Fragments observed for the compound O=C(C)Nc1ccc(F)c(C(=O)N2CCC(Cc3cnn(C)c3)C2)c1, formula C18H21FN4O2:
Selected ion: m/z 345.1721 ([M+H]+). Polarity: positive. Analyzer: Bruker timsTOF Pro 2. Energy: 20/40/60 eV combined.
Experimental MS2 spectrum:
below 5%	90.0344 [C6H4N+]	124.0560 [C7H7FN+]	162.0351 [C9H5FNO+]	327.1620 [C18H20FN4O+]
5-30%	83.0296	95.0608 [C5H7N2+]	111.0244	139.0275	152.0509 [C8H7FNO+]	303.1621 [C16H20FN4O+]
above 30% of base peak	110.0403 [C6H5FN+]	138.0353 [C7H5FNO+]	180.0460 [C9H7FNO2+]	345.1727 [C18H22FN4O2+]
